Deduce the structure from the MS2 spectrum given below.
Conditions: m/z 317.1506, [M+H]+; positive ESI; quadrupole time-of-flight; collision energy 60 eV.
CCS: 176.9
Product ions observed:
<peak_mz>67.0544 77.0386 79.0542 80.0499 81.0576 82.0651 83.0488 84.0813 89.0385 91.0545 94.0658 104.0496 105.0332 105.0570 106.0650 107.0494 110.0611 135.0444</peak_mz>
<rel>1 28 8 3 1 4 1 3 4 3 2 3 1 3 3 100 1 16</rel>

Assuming [M+H]+, subtracting the adduct gives 317.1506 - 1.0073 = 316.1433 Da for the neutral.
Even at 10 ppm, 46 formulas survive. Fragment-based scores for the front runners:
C14H21FN2O5 -0.4 ppm, 100%
C10H20N8O2S +1.0 ppm, 100%
C17H20N2O4 +3.2 ppm, 100%
C15H17FN6O -4.6 ppm, 100%
Tied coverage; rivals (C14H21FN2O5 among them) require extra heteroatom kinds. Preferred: C17H20N2O4, +3.2 ppm, RDBE 9.
Fragment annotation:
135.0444 C8H7O2+, loss of C9H14N2O2
107.0494 C7H7O+, loss of C10H14N2O3
89.0385 C7H5+, loss of C10H16N2O4
79.0542 C6H7+, loss of C11H14N2O4
77.0386 C6H5+, loss of C11H16N2O4; phenyl
So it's CCc1noc(CC)c1CC(=O)NCc1ccc(C(=O)O)cc1, which fits C17H20N2O4.
